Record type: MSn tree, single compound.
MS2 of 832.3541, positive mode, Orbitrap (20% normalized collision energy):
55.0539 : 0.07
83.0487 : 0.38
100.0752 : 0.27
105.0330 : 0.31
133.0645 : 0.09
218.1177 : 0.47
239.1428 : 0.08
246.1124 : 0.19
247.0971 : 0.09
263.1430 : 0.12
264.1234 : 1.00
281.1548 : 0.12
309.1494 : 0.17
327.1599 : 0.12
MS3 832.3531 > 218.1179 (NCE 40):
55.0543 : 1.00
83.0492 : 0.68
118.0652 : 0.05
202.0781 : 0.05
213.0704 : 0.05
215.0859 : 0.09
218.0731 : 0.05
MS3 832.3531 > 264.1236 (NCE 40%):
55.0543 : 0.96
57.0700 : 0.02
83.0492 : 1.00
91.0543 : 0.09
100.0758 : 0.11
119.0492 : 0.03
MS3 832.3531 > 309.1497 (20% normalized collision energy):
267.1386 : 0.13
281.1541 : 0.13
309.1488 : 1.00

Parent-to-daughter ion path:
C45H54NO14+ -(C32H38O12)-> C13H16NO2+
C45H54NO14+ -(C31H36O10)-> C14H18NO4+
C45H54NO14+ -(C25H33NO11)-> C20H21O3+
{"adduct": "[M+H]+", "formula": "C45H53NO14", "name": "Cephalomannine", "smiles": "CC=C(C)C(=O)NC(c1ccccc1)C(O)C(=O)OC1CC2(O)C(OC(=O)c3ccccc3)C3C4(OC(C)=O)COC4CC(O)C3(C)C(=O)C(OC(C)=O)C(=C1C)C2(C)C"}
